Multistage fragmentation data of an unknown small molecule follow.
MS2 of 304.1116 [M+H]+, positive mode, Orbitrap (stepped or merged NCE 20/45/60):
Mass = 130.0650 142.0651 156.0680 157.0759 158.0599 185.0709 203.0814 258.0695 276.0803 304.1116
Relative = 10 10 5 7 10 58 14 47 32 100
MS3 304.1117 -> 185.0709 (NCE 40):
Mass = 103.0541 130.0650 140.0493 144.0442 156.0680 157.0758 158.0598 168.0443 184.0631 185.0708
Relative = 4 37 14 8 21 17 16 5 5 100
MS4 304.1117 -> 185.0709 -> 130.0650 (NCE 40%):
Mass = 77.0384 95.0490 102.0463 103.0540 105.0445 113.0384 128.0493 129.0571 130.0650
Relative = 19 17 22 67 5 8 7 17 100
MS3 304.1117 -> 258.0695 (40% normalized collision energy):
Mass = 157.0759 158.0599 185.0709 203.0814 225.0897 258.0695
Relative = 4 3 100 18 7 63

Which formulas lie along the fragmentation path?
C15H18N3O2S+ -(C2H6O)-> C13H12N3OS+
Identify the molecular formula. C15H17N3O2S
Connectivity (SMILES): CCOC(=O)c1cnc(SC)nc1Nc1ccccc1C
